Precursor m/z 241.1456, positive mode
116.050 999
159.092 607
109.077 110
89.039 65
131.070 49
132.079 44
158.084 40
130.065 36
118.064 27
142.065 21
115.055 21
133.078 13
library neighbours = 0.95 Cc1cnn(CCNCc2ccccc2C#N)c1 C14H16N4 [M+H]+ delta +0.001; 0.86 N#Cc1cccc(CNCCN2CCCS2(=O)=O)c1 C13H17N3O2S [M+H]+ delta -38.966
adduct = [M+H-H2O]+
neutral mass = 258.1481
candidate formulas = C14H18N4O (+3.2 ppm), C13H23ClN2O (-3.9 ppm), C9H18F4N4 (+8.2 ppm); 11 CHNOPSFCl formulas within 10 ppm
formula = C14H18N4O
smiles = Cc1[nH]ncc1C(=O)NC(C)CNc1ccccc1
instrument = Bruker timsTOF Pro 2
collision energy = 40 eV
ccs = 153.5
